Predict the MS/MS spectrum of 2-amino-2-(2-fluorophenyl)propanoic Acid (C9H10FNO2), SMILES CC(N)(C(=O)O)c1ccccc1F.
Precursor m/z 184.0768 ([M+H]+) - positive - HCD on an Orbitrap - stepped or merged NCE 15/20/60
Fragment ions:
Medium, 5-30%: m/z 43.0177 [C2H3O+] / 91.0539 / 119.0488 [C8H7O+] / 139.0551 [C8H8FO+] / 149.0395 [C9H6FO+]
Large, 30-100%: m/z 121.0445 [C8H6F+] / 167.0501 [C9H8FO2+]
